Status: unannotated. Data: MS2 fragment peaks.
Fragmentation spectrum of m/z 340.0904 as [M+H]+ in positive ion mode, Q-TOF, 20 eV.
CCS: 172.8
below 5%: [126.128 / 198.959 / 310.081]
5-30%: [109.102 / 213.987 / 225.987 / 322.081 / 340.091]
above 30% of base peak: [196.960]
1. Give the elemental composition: C16H22BrNO2
2. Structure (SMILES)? c1cc(Br)c(C(=O)NCCC2CCOC(C)C2)cc1C
